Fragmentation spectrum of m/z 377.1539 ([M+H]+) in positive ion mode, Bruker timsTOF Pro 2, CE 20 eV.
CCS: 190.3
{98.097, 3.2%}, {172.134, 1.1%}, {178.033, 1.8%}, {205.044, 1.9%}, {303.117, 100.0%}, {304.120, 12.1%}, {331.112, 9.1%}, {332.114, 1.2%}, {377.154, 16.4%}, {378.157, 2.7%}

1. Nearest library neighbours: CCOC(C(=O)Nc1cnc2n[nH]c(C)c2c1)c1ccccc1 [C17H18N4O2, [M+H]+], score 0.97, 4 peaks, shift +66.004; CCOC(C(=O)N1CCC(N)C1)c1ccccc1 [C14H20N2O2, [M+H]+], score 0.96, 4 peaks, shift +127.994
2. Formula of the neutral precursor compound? C19H24N2O4S
3. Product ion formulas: 331.112 C17H19N2O3S+, 303.117 C16H19N2O2S+, 98.097 C6H12N+
4. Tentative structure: CCOC(=O)C1(NC(=O)Cc2nc(-c3cccs3)oc2C)CCCCC1
5. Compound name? ethyl 1-{2-[5-methyl-2-(thiophen-2-yl)-1,3-oxazol-4-yl]acetamido}cyclohexane-1-carboxylate
